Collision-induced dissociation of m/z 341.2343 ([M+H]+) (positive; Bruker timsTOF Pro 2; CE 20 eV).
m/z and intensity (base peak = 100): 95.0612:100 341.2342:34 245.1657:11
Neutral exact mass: 340.2263. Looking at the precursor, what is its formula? C20H29N4O+. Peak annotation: 245.1657 C15H21N2O+, 95.0612 C5H7N2+. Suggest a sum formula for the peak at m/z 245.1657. C15H21N2O+. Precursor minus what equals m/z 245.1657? C5H8N2. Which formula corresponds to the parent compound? C20H28N4O. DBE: 9. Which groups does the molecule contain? amide, tertiary amine, benzene ring, pyrazole. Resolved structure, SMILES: Cc1ccc(C(C)C(=O)N2CCCN(Cc3cnn(C)c3)CC2)cc1. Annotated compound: 1-{4-[(1-methyl-1H-pyrazol-4-yl)methyl]-1,4-diazepan-1-yl}-2-(4-methylphenyl)propan-1-one.
